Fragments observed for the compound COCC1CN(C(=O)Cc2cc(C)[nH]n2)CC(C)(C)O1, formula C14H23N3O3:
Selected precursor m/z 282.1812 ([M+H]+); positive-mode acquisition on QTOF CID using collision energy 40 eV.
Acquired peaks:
Product m/z = 84.082 86.097 95.061 110.097 123.056 128.108 149.108 160.134
Rel. Int. = 0.12 0.04 1.00 0.05 0.09 0.07 0.08 0.12
Ion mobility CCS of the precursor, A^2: 169.5
